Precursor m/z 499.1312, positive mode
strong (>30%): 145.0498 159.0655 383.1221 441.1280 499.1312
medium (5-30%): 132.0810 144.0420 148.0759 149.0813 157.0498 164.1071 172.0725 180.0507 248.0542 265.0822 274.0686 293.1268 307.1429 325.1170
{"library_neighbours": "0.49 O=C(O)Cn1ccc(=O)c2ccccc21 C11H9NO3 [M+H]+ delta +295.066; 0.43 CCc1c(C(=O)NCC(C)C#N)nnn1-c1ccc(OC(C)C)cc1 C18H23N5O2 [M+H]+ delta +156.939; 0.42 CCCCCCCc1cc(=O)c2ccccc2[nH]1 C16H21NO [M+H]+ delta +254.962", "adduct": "[M+Na]+", "candidate_formulas": "C22H24N2O10 (-2.3 ppm), C17H31F6O2PS2 (+2.6 ppm), C14H24F3N6O7P (+5.0 ppm); 191 CHNOPSFCl formulas within 5 ppm", "formula": "C22H24N2O10", "smiles": "O=C(O)CN(CC(=O)O)c1ccccc1OCCOc1ccccc1N(CC(=O)O)CC(=O)O", "name": "BAPTA", "instrument": "Orbitrap ID-X, MSn scans merged into one pseudo-MS2", "collision_energy": "stepped or merged NCE 20/40/45/60"}
